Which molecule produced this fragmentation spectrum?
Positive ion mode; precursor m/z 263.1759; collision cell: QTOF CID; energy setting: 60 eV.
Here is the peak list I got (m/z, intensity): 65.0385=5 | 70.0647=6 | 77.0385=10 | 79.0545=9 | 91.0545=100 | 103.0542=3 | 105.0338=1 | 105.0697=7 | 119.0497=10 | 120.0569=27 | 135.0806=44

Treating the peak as [M+H]+ leaves a neutral of 263.1759 - 1.0073 = 262.1686 Da.
7 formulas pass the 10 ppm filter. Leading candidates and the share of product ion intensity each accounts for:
C8H22N8S -0.7 ppm, 9%
C15H22N2O2 +1.9 ppm, 100%
C10H23ClN6 +5.2 ppm, 40%
C8H19FN8O +7.8 ppm, 41%
Chosen: C15H22N2O2. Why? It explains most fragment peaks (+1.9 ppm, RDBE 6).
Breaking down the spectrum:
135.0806 C9H11O+, loss of C6H12N2O
120.0569 C8H8O+, loss of C7H15N2O
119.0497 C8H7O+, loss of C7H16N2O
105.0697 C8H9+, loss of C7H14N2O2
91.0545 C7H7+, loss of C8H16N2O2; benzyl/tropylium
79.0545 C6H7+, loss of C9H16N2O2
77.0385 C6H5+, loss of C9H18N2O2; phenyl
70.0647 C4H8N+, loss of C11H15NO2; pyrrolinium (proline/pyrrolidine immonium)
65.0385 C5H5+, loss of C10H18N2O2
Cleavage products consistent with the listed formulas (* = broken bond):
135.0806 *Cc1ccc(OC)c(C)c1
120.0569 *c1ccc(OC)c(C)c1
119.0497 *c1ccc(OC)c(C)c1
105.0697 *Cc1ccc(*)c(C)c1
Result: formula C15H22N2O2, SMILES COc1ccc(CN(C)C(=O)C2CCCN2)cc1C
